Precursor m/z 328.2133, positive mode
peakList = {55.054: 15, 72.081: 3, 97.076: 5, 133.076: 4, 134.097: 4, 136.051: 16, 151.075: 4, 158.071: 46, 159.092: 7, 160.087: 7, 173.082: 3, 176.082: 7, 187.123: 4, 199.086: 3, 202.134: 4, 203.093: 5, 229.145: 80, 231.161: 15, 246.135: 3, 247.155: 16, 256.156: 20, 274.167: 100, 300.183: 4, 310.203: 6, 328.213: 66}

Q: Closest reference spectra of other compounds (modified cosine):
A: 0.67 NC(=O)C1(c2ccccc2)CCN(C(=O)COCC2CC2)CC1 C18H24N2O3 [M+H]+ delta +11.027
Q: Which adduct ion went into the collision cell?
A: [M+H]+
Q: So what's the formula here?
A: C18H25N5O
Q: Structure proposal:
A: CCN(CC)c1nc(C(=O)NCC2CC2)nc2nc(C)cc(C)c12
Q: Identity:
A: N-(CYCLOPROPYLMETHYL)-4-(DIETHYLAMINO)-5,7-DIMETHYLPYRIDO[2,3-D]PYRIMIDINE-2-CARBOXAMIDE
Q: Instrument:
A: Orbitrap ID-X
Q: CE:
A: NCE 45
